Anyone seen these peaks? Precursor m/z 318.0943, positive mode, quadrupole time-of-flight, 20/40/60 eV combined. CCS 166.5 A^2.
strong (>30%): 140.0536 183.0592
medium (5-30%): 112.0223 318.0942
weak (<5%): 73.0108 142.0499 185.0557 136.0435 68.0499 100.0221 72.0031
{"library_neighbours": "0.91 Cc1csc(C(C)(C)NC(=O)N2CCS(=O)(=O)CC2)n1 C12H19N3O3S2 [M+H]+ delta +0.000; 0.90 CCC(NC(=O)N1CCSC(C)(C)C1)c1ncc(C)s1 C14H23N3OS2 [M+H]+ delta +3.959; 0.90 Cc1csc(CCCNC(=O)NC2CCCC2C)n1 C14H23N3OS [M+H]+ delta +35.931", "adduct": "[M+H]+", "formula": "C12H19N3O3S2", "fragments": "183.0592 C8H11N2OS+; 140.0536 C7H10NS+; 112.0223 C5H6NS+; 73.0108 C3H5S+", "smiles": "CCC(NC(=O)N1CCS(=O)(=O)CC1)c1nc(C)cs1"}
